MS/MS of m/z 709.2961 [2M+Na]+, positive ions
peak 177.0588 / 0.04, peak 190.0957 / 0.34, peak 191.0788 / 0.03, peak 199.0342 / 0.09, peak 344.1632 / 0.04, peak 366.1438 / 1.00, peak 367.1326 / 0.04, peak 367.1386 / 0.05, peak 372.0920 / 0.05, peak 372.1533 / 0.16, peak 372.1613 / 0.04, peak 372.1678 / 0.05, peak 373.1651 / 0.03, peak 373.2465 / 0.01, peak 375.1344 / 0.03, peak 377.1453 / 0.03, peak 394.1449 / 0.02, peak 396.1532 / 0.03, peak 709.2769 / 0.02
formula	C18H21N3O4
fragments	190.0957 C8H13N3NaO+
smiles	CC(C)c1cc(C(=O)NC(C(=O)O)c2ccc3c(c2)CCO3)nn1C
instrument	Bruker timsTOF Pro 2
collision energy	20/40/60 eV combined
ccs	273.6
